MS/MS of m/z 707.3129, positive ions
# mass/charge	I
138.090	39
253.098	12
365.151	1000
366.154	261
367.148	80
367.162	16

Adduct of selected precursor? [2M+Na]+. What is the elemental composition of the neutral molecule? C16H26N2O4S. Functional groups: methoxy; sulfonamide; pyrrolidine; furan. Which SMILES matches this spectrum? CCc1ccc(C2CCCN2S(=O)(=O)N2CCC(COC)C2)o1. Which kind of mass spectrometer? Bruker timsTOF Pro 2. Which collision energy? 60 eV. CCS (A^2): 256.2.
